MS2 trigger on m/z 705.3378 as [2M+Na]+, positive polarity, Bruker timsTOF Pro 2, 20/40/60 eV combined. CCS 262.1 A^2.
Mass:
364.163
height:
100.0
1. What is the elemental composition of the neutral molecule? C19H23N3O3
2. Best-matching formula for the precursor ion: C38H46N6NaO6+
